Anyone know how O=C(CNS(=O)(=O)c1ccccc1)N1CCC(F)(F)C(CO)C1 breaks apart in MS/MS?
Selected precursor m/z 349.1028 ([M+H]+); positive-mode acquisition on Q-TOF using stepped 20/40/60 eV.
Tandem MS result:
349.103 / 999 "C14H19F2N2O4S+"
77.040 / 382 "C3H6FO+"
152.089 / 319 "C6H12F2NO+"
141.001 / 284
170.028 / 165
134.079 / 148 "C6H10F2N+"
114.072 / 135 "C6H9FN+"
311.087 / 84 "C14H16FN2O3S+"
331.093 / 80 "C14H17F2N2O3S+"
178.068 / 51
299.086 / 40 "C13H16FN2O3S+"
191.100 / 36 "C8H13F2N2O+"
190.092 / 34
292.082 / 27
239.049 / 24 "C7H12FN2O4S+"
132.083 / 22
CCS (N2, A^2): 173.4
